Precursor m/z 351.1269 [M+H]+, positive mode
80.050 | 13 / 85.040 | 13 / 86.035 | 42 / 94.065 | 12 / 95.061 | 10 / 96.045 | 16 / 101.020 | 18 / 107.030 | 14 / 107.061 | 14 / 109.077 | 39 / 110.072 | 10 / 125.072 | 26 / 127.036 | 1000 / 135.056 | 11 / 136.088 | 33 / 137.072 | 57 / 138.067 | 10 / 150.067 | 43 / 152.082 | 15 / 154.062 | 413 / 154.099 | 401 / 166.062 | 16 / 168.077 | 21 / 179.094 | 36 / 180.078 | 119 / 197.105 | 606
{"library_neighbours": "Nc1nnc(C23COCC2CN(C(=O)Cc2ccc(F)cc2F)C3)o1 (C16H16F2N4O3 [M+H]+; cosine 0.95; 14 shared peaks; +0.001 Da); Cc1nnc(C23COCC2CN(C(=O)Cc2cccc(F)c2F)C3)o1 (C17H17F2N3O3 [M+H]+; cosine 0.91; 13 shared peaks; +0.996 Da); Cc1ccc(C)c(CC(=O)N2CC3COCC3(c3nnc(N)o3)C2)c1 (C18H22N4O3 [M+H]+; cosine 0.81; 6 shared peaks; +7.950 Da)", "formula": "C16H16F2N4O3", "fragments": "150.067 C7H8N3O+; 127.036 C7H5F2+; 86.035 C2H4N3O+", "groups": "amide, benzene ring, pyrrolidine, aryl fluoride", "smiles": "Nc1nnc(C23COCC2CN(C(=O)Cc2c(F)cccc2F)C3)o1", "instrument": "Bruker timsTOF Pro 2", "collision_energy": "40 eV", "ccs": "173.8"}
